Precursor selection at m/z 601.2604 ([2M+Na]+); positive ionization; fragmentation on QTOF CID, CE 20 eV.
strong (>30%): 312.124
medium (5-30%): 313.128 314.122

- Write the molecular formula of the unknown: C13H23NO4S
